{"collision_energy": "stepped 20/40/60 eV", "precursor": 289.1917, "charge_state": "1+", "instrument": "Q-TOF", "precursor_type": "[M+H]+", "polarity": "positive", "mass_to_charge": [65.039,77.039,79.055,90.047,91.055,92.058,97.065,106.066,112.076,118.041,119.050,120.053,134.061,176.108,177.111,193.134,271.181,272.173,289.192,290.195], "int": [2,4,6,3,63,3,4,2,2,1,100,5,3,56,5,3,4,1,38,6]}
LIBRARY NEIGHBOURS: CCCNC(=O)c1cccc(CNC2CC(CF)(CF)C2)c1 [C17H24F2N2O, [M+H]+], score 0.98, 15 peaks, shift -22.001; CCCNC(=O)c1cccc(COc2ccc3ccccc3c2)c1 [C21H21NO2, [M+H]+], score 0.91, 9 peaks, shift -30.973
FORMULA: C17H24N2O2
FRAGMENTS: 271.181 C17H23N2O+; 176.108 C11H14NO+; 134.061 C8H8NO+; 119.050 C8H7O+; 97.065 C6H9O+; 91.055 C7H7+; 79.055 C6H7+; 77.039 C6H5+
DIAGNOSTIC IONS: 91.055 = benzyl/tropylium, 77.039 = phenyl
GROUPS: amide, secondary amine, benzene ring
SMILES: c1ccc(C(=O)NCCC)cc1CNC1CC2CCC1O2
NAME: 3-[({7-oxabicyclo[2.2.1]heptan-2-yl}amino)methyl]-N-propylbenzamide
